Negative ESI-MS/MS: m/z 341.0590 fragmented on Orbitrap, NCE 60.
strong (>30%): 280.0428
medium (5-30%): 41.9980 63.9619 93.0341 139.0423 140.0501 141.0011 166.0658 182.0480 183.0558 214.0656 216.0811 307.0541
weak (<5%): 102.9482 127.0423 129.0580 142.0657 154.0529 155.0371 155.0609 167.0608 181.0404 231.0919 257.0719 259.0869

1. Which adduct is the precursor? [M-H]-
2. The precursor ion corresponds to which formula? C17H13N2O4S-
3. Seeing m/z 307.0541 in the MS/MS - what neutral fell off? H2O2
4. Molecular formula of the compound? C17H14N2O4S
5. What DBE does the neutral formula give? 12
6. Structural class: Benzenoids > Benzene and substituted derivatives > Sulfanilides
7. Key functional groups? amide; aniline nitrogen; sulfonamide; benzene ring; alkyne
8. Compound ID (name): oxamflatin
9. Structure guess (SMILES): O=C(C=CC#Cc1cccc(NS(=O)(=O)c2ccccc2)c1)NO
